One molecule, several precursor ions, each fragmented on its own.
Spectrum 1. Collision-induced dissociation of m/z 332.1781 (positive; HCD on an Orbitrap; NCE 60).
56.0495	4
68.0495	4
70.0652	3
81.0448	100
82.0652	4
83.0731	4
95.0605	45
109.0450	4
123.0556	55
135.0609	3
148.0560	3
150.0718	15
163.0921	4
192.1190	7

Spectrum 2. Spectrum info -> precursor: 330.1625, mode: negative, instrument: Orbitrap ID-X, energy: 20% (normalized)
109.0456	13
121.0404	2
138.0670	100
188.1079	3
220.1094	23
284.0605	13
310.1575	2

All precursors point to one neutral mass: 331.1708 from 332.1781 as [M+H]+, 331.1698 from 330.1625 as [M-H]-.
Give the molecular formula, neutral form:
C18H22FN3O2
Fragment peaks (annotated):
from the [M+H]+ precursor, 192.1190 C12H15FN+; 150.0718 C9H9FN+; 123.0556 C6H7N2O+; 95.0605 C5H7N2+; 81.0448 C4H5N2+
Predicted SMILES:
O=C(CCc1cnc[nH]1)N1CCC(O)(Cc2ccccc2F)CC1
